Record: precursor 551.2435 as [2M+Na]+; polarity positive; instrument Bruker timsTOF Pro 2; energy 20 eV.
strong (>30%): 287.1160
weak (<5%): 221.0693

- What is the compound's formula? C17H16N2O
- Structural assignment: O=C(Nc1cccc2cccnc12)C1CC2C=CC1C2
